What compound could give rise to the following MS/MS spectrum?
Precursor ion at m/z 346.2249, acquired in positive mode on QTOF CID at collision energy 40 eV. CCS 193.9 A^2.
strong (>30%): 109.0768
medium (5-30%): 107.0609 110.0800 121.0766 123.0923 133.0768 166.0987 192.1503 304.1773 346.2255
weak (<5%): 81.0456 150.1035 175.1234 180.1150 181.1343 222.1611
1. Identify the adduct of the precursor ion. [M+H]+
2. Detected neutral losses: C3H6 (propene) to 304.1773
3. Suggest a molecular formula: C18H27N5O2
4. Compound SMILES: Cc1cc(C)n(CC(=O)N2CC(CO)C(c3cnn(C(C)C)c3)C2)n1
